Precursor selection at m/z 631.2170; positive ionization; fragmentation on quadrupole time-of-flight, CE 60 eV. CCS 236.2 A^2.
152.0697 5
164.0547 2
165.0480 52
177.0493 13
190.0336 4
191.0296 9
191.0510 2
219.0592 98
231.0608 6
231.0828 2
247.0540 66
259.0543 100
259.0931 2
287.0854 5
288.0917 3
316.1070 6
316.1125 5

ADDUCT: [2M+H]+
NEUTRAL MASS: 315.1041
FORMULA: C16H17N3O2S
FRAGMENTS: 219.0592 C11H11N2OS+; 177.0493 C9H9N2S+; 165.0480 C8H9N2S+
GROUPS: lactam, benzene ring, thiazole
SMILES: Cn1c(=NC(=O)C2CC(=O)N(C3CC3)C2)sc2ccccc21
